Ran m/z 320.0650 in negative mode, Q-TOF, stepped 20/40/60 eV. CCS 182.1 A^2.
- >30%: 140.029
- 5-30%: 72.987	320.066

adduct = [M-H]-
candidate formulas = C14H21Cl2NOS (+0.6 ppm), C13H15N5OS2 (+1.5 ppm), C10H11ClF3N7 (+1.9 ppm), C8H15F3N3O5P (+6.6 ppm); 74 CHNOPSFCl formulas within 10 ppm
formula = C13H15N5OS2
groups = urea, thiazole
smiles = O=C(Nc1nnc(C2CC2)s1)NC(c1nccs1)C1CC1
